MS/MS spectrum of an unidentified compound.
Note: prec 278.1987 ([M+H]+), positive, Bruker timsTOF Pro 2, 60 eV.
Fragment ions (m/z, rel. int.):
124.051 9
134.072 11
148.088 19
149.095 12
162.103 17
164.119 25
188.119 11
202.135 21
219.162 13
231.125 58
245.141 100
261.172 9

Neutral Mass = 277.1903
Fragments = 245.141 C13H17N4O+; 231.125 C12H15N4O+; 219.162 C12H19N4+; 202.135 C12H16N3+; 164.119 C9H14N3+; 162.103 C9H12N3+; 148.088 C8H10N3+; 134.072 C7H8N3+
Formula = C14H23N5O
Rdbe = 6
Groups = aniline nitrogen, urea, piperidine, pyrimidine
Smiles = CC(C)(C)c1nccc(N2CCC(NC(N)=O)CC2)n1
